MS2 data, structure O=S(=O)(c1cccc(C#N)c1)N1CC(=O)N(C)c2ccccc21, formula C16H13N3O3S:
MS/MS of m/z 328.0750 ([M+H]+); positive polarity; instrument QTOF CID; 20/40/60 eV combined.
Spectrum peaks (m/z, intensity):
strong (>30%): 161.0714 [C9H9N2O+] 133.0765 [C8H9N2+]
medium (5-30%): 328.0748 [C16H14N3O3S+] 145.0766 [C9H9N2+] 92.0499 [C6H6N+]
weak (<5%): 147.0554 [C8H7N2O+] 119.0607 [C7H7N2+] 118.0528 [C7H6N2+] 65.0387
